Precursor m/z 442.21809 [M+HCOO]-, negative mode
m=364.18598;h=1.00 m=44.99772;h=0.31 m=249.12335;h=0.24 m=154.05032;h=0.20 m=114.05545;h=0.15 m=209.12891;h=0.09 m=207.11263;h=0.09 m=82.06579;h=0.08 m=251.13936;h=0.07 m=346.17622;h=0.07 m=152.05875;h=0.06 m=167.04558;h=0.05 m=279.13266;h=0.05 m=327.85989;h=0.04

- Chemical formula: C19H31N3O6
- Assigned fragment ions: 364.18598 C18H26N3O5-; 249.12335 C13H17N2O3-; 154.05032 C7H8NO3-; 114.05545 C5H8NO2-; 44.99772 CHO2-
- Compound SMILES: C(=O)(OC)C1CCCN1C(=O)C(NC(=O)C1OC1C(=O)NCCC)C(C)CC
- Instrument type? Orbitrap ID-X
- Which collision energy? NCE 15/20/60 merged
